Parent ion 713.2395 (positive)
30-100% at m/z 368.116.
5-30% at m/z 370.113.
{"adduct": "[2M+Na]+", "formula": "C16H19N5O2S", "instrument": "Bruker timsTOF Pro 2", "collision_energy": "20 eV", "ccs": "260.1"}
